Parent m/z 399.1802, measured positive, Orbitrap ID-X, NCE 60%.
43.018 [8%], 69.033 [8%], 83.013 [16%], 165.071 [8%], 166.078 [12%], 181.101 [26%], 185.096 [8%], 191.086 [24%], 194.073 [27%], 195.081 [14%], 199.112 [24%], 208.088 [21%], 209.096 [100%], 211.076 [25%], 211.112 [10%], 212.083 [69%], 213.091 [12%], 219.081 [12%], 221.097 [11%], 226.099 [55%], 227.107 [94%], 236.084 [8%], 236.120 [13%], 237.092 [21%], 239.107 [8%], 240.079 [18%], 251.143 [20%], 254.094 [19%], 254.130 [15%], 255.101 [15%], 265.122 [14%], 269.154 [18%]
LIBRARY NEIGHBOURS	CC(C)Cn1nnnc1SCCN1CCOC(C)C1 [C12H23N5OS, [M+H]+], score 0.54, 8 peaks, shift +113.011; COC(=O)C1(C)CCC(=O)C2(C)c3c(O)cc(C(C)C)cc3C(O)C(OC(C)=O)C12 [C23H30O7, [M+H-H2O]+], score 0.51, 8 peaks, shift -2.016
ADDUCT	[M+H-H2O]+
NEUTRAL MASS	416.1835
FORMULA	C23H28O7
FRAGMENTS	227.107 C15H15O2+, 226.099 C15H14O2+, 212.083 C14H12O2+, 209.096 C15H13O+, 194.073 C14H10O+
NP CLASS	Terpenoids > Diterpenoids > Abeoabietane diterpenoids
SMILES	COC(=O)C1(C)C(=O)C=CC2(C)c3c(O)cc(C(C)C)cc3C(O)C(OC(C)=O)C12
REPORTED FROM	Leonurus sibiricus, Chaiturus marrubiastrum
